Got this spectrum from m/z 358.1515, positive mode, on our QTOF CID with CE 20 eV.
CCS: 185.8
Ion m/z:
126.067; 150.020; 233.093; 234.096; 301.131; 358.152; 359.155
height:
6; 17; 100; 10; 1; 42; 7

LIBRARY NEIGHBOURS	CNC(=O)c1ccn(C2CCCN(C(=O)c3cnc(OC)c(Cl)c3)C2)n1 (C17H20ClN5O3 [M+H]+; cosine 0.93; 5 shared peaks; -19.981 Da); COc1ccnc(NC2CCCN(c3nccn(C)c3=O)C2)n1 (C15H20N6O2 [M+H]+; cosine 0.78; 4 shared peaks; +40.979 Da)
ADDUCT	[M+H]+
FORMULA	C17H19N5O4
FRAGMENTS	233.093 C12H13N2O3+; 150.020 C7H4NO3+; 126.067 C5H8N3O+
GROUPS	amide, nitro, benzene ring, piperidine, pyrazole
SMILES	CNC(=O)c1ccn(C2CCCN(C(=O)c3ccc([N+](=O)[O-])cc3)C2)n1
